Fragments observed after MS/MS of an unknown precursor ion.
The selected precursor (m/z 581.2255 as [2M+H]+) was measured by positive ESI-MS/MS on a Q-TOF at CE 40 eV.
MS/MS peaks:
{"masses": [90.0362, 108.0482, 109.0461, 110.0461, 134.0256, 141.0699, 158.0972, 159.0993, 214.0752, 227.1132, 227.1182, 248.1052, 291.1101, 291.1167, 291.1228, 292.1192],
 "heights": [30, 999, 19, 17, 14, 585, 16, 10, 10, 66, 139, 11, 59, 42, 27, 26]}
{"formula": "C15H18N2O2S", "groups": "urea, benzene ring", "smiles": "CS(=O)CCNC(=O)NCc1ccc2ccccc2c1"}
